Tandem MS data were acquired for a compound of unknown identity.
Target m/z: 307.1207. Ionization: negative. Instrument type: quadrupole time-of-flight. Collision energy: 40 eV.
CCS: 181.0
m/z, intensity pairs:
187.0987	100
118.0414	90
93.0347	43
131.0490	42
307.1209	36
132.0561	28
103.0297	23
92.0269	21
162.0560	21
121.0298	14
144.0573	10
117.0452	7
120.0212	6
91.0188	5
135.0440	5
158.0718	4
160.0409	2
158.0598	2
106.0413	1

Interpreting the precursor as [M-H]- gives M = 307.1207 + 1.0073, i.e. 308.1280 Da.
Of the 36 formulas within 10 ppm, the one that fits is C17H16N4O2 (+2.1 ppm, RDBE 12).
With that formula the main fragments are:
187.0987 C10H11N4-, loss of C7H4O2
162.0560 C9H8NO2-, loss of C8H7N3
132.0561 C7H6N3-, loss of C10H9NO2
131.0490 C9H7O-, loss of C8H8N4O
118.0414 C6H4N3-, loss of C11H11NO2
103.0297 C6H3N2-, loss of C11H12N2O2
93.0347 C6H5O-, loss of C11H10N4O
Annotated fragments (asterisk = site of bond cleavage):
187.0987 *N1CCN(c2ccc(C#N)nc2)CC1
118.0414 *N(*)c1ccc(C#N)nc1
103.0297 *c1ccc(C#N)nc1
93.0347 *c1ccc(O)cc1
The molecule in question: 5-[4-(4-hydroxybenzoyl)piperazin-1-yl]pyridine-2-carbonitrile (C17H16N4O2), SMILES N#Cc1ccc(N2CCN(C(=O)c3ccc(O)cc3)CC2)cn1.
